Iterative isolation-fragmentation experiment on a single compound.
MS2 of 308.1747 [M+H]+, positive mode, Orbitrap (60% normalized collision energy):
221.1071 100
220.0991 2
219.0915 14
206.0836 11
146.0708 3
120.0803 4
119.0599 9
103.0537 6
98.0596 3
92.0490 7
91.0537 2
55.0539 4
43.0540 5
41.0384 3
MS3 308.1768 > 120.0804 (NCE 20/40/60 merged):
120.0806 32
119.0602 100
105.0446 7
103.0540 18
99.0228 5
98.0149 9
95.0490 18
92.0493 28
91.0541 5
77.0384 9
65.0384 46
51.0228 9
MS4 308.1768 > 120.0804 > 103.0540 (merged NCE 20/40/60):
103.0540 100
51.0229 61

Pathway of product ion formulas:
C19H22N3O+ -(C11H12N2O)-> C8H10N+ -(H3N)-> C8H7+
formula	C19H21N3O
smiles	CC(C)C(=O)NC(Cc1ccccc1)c1nc2ccccc2[nH]1
name	N-[1-(1H-benzimidazol-2-yl)-2-phenylethyl]-2-methylpropanamide
